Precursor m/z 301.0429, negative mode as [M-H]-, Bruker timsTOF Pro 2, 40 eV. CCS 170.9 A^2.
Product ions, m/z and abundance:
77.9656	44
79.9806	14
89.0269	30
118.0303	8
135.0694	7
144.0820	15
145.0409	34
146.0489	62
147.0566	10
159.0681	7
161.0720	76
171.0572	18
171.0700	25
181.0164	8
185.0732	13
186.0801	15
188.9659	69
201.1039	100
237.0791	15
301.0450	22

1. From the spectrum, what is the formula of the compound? C12H15ClN2O3S
2. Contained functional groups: amide; sulfonamide; benzene ring; aryl chloride
3. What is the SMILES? C=C(C)CN(C)C(=O)c1ccc(S(N)(=O)=O)cc1Cl
